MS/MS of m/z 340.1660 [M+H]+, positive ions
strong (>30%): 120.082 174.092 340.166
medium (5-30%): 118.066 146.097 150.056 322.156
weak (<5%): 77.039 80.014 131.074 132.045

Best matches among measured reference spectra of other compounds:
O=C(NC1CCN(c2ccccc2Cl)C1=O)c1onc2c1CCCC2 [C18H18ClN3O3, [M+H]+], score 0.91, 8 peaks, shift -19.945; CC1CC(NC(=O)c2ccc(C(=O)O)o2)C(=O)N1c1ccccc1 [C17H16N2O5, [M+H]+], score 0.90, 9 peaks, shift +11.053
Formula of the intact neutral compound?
C19H21N3O3
List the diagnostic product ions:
77.039 = phenyl
Count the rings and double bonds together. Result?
11
Candidate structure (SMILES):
CC1CC(NC(=O)c2onc3c2CCCC3)C(=O)N1c1ccccc1
Instrument:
Bruker timsTOF Pro 2
CE:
20/40/60 eV combined
CCS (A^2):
185.6
